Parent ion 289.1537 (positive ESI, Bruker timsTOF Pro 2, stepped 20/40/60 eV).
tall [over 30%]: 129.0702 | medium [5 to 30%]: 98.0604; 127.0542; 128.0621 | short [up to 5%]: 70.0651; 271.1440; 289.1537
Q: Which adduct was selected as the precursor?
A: [M+H]+
Q: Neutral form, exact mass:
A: 288.1474
Q: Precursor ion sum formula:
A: C16H21N2O3+
Q: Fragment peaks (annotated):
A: 129.0702 C10H9+, 128.0621 C10H8+, 98.0604 C5H8NO+
Q: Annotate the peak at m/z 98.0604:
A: C5H8NO+
Q: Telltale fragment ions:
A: 70.0651 = pyrrolinium (proline/pyrrolidine immonium)
Q: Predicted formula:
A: C16H20N2O3
Q: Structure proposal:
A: CN1C(=O)CCC1C(=O)NCC1(O)Cc2ccccc2C1
